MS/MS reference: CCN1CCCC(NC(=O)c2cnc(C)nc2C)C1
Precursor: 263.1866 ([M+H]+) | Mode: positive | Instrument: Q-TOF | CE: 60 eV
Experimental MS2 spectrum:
mz[84.0812]=1000 [C5H10N+]
mz[80.0498]=595 [C5H6N+]
mz[107.0608]=587 [C6H7N2+]
mz[112.1124]=545 [C7H14N+]
mz[135.0555]=315 [C7H7N2O+]
mz[82.0652]=272 [C5H8N+]
mz[121.0770]=96 [C7H9N2+]
mz[110.0976]=75 [C7H12N+]
mz[148.0872]=62 [C8H10N3+]
mz[96.0821]=35 [C6H10N+]
mz[98.0963]=35 [C6H12N+]
mz[83.0731]=25 [C5H9N+]
Ion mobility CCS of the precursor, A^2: 172.5
